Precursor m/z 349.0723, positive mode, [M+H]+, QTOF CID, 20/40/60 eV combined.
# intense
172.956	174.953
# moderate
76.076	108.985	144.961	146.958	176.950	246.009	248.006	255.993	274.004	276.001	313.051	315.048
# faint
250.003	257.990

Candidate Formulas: C14H18Cl2N2O4 (+1.9 ppm), C11H15ClFN6O2P (-4.7 ppm), C13H21Cl2F2O2P (+7.5 ppm); 122 CHNOPSFCl formulas within 10 ppm
Formula: C14H18Cl2N2O4
Smiles: CC(O)CNC(=O)C(NC(=O)c1cc(Cl)ccc1Cl)C(C)O
